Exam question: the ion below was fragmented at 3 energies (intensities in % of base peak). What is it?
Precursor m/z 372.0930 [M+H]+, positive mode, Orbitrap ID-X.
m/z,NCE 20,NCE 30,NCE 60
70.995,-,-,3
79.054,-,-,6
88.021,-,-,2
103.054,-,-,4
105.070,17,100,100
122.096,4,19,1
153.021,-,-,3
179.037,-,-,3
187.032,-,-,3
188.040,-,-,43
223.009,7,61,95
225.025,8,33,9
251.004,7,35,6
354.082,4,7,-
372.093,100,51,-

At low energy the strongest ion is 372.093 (C19H19ClN3OS+), but at high energy 105.070 (C8H9+) outgrows it.
Question: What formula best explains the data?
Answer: C19H18ClN3OS
Question: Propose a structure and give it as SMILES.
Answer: N(c1cccc(Cl)c1)c1nc(CC(=O)NCCc2ccccc2)cs1
